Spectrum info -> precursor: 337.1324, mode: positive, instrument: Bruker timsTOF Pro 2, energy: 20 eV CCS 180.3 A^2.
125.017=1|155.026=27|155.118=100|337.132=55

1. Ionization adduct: [M+H]+
2. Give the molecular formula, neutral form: C17H21ClN2O3
3. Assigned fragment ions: 155.118 C8H15N2O+; 155.026 C8H8ClO+
4. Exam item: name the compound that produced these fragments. (4aR,7aS)-1-[2-(5-chloro-2-methoxyphenyl)acetyl]-6-methyl-octahydro-1H-pyrrolo[3,4-b]pyridin-5-one
5. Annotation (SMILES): COc1ccc(Cl)cc1CC(=O)N1CCCC2C(=O)N(C)CC21
